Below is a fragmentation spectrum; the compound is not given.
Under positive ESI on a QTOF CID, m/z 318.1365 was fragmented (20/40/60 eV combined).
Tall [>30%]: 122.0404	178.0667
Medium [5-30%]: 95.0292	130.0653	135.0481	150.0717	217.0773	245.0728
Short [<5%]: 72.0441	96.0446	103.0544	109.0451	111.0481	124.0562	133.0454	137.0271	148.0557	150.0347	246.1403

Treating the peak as [M+H]+ leaves a neutral of 318.1365 - 1.0073 = 317.1292 Da.
Only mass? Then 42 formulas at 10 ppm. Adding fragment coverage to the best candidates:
C15H16FN5O2 +1.3 ppm, 100%
C14H23NO5S -1.5 ppm, 89%
C12H17F2N5O3 -2.3 ppm, 96%
C10H17ClFN9 +4.0 ppm, 93%
Of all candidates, C15H16FN5O2 explains the product ions best (+1.3 ppm, RDBE 10).
Here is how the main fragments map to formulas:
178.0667 C10H9FNO+, loss of C5H8N4O
150.0717 C9H9FN+, loss of C6H8N4O2
135.0481 C8H6FN+, loss of C7H11N4O2
130.0653 C9H8N+, loss of C6H9FN4O2
124.0562 C7H7FN+, loss of C8H10N4O2
122.0404 C7H5FN+, loss of C8H12N4O2
95.0292 C6H4F+, loss of C9H13N5O2
Fragmentation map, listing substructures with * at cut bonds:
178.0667 *C1CCN(c2ccccc2F)C1=O
135.0481 *CCN(*)c1ccccc1F
124.0562 *CN(*)c1ccccc1F
122.0404 *CN(*)c1ccccc1F
We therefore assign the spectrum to CN(C)C(=O)c1cn(C2CCN(c3ccccc3F)C2=O)nn1, a compound of formula C15H16FN5O2.
